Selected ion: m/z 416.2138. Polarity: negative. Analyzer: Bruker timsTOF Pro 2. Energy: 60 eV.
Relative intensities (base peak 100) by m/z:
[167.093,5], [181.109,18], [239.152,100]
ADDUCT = [M-H]-
FORMULA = C21H31N5O2S
RDBE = 9
SMILES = CC1CN(CC(C)(C)O)CCN1C(=O)Nc1nnc(C(C)(C)c2ccccc2)s1
